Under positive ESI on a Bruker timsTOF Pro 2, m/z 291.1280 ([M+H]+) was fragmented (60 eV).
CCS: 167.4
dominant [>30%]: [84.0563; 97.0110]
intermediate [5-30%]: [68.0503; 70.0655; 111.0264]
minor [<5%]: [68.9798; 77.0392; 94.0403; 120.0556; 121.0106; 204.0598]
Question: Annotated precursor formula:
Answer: C14H19N4OS+
Question: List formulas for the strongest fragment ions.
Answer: 111.0264 C6H7S+; 97.0110 C5H5S+; 84.0563 C3H6N3+; 70.0655 C4H8N+; 68.0503 C4H6N+
Question: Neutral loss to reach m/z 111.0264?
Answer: C8H12N4O
Question: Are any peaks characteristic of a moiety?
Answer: 70.0655 = pyrrolinium (proline/pyrrolidine immonium)
Question: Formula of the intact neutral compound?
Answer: C14H18N4OS
Question: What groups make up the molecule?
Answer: amide, secondary amine, pyrrolidine, thiophene, pyrazole
Question: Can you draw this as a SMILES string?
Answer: O=C(CCc1cccs1)Nc1ccn(C2CCNC2)n1
